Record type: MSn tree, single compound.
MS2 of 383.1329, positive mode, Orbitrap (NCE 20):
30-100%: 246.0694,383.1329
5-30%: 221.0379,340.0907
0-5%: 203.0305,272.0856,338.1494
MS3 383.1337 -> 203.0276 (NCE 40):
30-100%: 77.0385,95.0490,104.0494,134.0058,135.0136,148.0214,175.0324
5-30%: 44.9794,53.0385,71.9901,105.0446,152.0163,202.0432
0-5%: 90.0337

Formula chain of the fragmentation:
C20H20FN4OS+ -(C10H13FN2)-> C10H7N2OS+
What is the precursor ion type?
[M+H]+
Neutral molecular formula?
C20H19FN4OS
Structural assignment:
O=C(c1csc(Nc2ccccc2)n1)N1CCN(c2ccccc2F)CC1
